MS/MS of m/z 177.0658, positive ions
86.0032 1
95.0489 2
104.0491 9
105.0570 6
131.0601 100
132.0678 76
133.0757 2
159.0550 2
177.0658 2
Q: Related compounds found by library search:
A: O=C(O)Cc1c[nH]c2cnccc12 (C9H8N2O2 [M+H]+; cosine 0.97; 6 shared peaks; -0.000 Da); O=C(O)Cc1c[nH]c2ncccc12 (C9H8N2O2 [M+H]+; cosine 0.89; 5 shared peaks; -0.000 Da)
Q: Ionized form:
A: [M+H]+
Q: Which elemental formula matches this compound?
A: C9H8N2O2
Q: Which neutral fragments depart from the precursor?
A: CH2O2 (formic acid (or H2O + CO)) to 131.0601
Q: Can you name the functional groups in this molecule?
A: carboxylic acid, benzene ring, imidazole
Q: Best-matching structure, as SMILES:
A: O=C(O)Cc1ccc2nc[nH]c2c1
Q: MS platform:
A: Orbitrap ID-X
Q: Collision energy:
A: NCE 60
